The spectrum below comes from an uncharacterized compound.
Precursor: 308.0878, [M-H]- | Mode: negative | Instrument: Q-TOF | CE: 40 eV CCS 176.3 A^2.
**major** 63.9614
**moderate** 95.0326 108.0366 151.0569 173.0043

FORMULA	C14H16FN3O2S
SMILES	CN(C)c1ncccc1NS(=O)(=O)Cc1ccc(F)cc1
